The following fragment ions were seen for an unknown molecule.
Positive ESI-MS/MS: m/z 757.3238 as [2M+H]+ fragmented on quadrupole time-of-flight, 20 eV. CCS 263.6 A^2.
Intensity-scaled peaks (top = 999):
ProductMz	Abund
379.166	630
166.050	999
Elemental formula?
C22H22N2O4
Structure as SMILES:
COc1ccc(-c2ccc(CNC(=O)Cn3c(C)cc(O)cc3=O)cc2)cc1
